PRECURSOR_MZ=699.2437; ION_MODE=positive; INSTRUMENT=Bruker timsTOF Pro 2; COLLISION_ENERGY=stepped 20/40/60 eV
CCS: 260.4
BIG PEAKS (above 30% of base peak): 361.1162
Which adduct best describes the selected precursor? [2M+Na]+. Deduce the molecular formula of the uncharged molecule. C19H18N2O4. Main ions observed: 361.1162 C19H18N2NaO4+.
